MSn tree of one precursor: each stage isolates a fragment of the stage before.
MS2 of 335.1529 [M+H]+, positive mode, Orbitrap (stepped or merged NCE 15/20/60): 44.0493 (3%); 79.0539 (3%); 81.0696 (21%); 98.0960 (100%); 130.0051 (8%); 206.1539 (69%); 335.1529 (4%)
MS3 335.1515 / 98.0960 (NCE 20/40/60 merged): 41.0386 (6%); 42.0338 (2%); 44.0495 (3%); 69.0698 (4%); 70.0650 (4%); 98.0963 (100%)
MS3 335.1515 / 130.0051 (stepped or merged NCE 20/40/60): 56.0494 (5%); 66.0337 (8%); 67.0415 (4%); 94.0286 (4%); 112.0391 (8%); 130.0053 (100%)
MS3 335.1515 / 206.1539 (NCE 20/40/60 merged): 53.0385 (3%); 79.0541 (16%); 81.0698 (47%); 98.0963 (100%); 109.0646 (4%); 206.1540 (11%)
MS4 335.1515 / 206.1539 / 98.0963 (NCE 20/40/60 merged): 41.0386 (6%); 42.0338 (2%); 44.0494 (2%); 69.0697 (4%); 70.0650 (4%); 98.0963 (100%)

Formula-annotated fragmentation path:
C18H24ClN2O2+, minus C12H12ClNO2 gives C6H12N+
C18H24ClN2O2+, minus C13H19NO gives C5H5ClNO+
C18H24ClN2O2+, minus C5H4ClNO gives C13H20NO+, minus C7H8O gives C6H12N+
Question: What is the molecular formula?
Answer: C18H23ClN2O2
Question: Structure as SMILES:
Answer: O=C(C1CC=CCC1)N1CCC(COc2ccncc2Cl)CC1
